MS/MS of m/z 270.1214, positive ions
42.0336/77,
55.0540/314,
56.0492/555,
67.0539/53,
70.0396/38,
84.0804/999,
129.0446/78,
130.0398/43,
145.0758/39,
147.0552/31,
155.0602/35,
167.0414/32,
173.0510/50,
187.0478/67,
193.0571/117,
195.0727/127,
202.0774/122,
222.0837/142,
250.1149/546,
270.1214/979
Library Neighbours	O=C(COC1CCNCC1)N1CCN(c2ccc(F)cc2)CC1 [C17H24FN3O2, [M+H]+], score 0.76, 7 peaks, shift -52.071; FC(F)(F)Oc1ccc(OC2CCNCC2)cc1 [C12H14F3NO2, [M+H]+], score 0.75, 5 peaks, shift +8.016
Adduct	[M+H]+
Neutral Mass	269.1140
Candidate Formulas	C13H14F3N3 (+0.5 ppm), C7H16FN5O5 (+2.1 ppm), C10H15F4N3O (-3.7 ppm), C10H21ClFN3S (+4.6 ppm); 9 CHNOPSFCl formulas within 5 ppm
Formula	C13H14F3N3
Neutral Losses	FH (hydrogen fluoride) to 250.1149
Diagnostic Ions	84.0804 = tetrahydropyridinium (piperidine type)
Rdbe	7
Smiles	FC(F)(F)c1nc2ccccc2n1C1CCNCC1
Instrument	Orbitrap ID-X, MSn scans merged into one pseudo-MS2
Collision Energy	merged NCE 20/30/40/60
